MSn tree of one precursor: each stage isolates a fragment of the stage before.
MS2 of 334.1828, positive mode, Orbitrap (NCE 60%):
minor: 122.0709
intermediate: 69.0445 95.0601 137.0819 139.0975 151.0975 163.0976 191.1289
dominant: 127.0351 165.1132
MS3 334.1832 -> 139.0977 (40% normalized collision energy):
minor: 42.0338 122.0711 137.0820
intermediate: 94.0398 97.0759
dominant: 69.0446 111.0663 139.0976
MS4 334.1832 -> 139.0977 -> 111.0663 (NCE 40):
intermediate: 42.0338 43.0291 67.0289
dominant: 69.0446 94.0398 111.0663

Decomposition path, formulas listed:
C17H22F2N5+ -(C11H11F2N)-> C6H11N4+ -(C2H4)-> C4H7N4+
Adduct: [M+H]+
Formula: C17H21F2N5
Smiles: CCNc1ccnc(N2CCN(Cc3ccc(F)c(F)c3)CC2)n1
